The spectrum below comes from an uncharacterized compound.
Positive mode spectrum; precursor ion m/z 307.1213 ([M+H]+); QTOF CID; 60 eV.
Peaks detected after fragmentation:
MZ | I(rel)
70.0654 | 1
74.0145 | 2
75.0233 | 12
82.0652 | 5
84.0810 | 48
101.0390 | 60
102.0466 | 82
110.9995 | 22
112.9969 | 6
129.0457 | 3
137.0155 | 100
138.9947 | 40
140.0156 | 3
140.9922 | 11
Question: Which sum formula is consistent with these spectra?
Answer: C16H19ClN2O2
Question: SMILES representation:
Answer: OCCCN(Cc1ncc(-c2ccc(Cl)cc2)o1)C1CC1
